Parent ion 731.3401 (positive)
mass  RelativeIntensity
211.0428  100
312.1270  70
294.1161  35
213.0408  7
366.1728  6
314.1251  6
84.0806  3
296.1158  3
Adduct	[2M+H]+
Formula	C19H27NO4S
Precursor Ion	C38H55N2O8S2+
Fragments	312.1270 C15H22NO4S+; 294.1161 C15H20NO3S+; 211.0428 C10H11O3S+
Smiles	c1cc(CC)c(S(C)(=O)=O)cc1C(=O)N1CCC(OCC2CC2)CC1
Name	4-(cyclopropylmethoxy)-1-(4-ethyl-3-methanesulfonylbenzoyl)piperidine
Instrument	Bruker timsTOF Pro 2
Collision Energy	60 eV
Ccs	276.7
